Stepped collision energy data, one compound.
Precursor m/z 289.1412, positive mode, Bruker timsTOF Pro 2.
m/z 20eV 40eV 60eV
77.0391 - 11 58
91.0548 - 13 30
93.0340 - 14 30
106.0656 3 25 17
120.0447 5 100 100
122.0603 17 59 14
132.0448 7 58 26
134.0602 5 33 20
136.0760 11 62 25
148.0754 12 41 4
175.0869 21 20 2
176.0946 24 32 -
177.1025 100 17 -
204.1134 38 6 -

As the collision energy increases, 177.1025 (C10H13N2O+) gives way to 120.0447 (C7H6NO+) as the dominant ion.
Adduct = [M+H]+
Formula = C13H16N6O2
Smiles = n1ncn(CC(=O)N2CCN(c3ccccc3O)CC2)n1
